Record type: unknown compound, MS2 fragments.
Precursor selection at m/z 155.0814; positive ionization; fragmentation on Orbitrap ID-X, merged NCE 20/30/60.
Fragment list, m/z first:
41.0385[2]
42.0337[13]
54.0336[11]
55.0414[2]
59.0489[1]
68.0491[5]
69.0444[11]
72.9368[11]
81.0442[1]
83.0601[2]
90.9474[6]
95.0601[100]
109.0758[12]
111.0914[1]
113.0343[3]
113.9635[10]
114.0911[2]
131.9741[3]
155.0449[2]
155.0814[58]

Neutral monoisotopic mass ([M+H]+): 155.0814 - 1.0073 = 154.0741 Da
Note: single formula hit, C7H10N2O2, err -0.7 ppm, RDBE 4 (window 5 ppm).
Product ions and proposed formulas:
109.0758 C6H9N2+, loss of formic acid (or H2O + CO) (CH2O2)
95.0601 C5H7N2+, loss of acetic acid (C2H4O2)
69.0444 C3H5N2+, loss of C4H6O2
With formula C7H10N2O2, the structure that explains the spectrum is Cn1cc(CCC(=O)O)cn1.
